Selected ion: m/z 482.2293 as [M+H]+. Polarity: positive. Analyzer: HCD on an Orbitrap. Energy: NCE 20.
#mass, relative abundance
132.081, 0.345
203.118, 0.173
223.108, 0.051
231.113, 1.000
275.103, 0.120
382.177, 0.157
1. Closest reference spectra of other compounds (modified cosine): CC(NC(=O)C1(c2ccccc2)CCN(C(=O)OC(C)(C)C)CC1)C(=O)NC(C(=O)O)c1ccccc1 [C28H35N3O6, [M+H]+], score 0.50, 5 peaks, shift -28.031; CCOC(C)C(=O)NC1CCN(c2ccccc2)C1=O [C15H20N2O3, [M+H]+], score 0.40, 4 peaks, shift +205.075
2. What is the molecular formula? C26H31N3O6
3. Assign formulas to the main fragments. 382.177 C21H24N3O4+; 275.103 C14H15N2O4+; 231.113 C13H15N2O2+; 203.118 C12H15N2O+; 132.081 C9H10N+
4. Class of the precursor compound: Carboxylic acids and derivatives / Amino acids, peptides, and analogues
5. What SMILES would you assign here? CC(NC(=O)C1Cc2ccccc2CN1C(=O)OC(C)(C)C)C(=O)Nc1ccc2c(c1)OCCO2
